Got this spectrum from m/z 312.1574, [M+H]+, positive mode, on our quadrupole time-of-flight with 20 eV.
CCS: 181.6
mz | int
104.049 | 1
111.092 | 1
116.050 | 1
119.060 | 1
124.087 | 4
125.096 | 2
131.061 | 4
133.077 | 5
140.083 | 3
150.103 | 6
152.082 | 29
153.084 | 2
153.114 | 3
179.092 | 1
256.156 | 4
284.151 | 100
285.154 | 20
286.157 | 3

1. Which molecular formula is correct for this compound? C15H17N7O
2. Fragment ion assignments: 152.082 C7H10N3O+; 150.103 C8H12N3+; 124.087 C6H10N3+
3. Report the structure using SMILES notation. n1(CC(=O)Nc2c(C)nn(C)c2C)nnc(-c2ccccc2)n1
4. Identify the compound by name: 2-(5-phenyl-2H-1,2,3,4-tetrazol-2-yl)-N-(1,3,5-trimethyl-1H-pyrazol-4-yl)acetamide
